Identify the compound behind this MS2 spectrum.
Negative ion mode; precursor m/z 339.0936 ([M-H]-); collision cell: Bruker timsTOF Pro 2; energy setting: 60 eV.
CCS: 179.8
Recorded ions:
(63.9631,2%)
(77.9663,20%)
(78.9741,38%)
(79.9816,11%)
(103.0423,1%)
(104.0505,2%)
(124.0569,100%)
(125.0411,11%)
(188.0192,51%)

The [M-H]- assignment implies a neutral mass of 339.0936 + 1.0073 = 340.1009 Da.
Of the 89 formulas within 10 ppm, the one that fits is C14H17FN4O3S (+1.0 ppm, RDBE 8).
Major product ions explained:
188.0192 C7H7FNO2S-, loss of C7H9N3O
79.9816 H2NO2S-, loss of C14H14FN3O
78.9741 HNO2S-, loss of C14H15FN3O
77.9663 NO2S-, loss of C14H16FN3O
It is 3-fluoro-2-methyl-N-{[5-(oxolan-3-yl)-4H-1,2,4-triazol-3-yl]methyl}benzene-1-sulfonamide, C14H17FN4O3S; SMILES string Cc1c(F)cccc1S(=O)(=O)NCc1nnc(C2CCOC2)[nH]1.
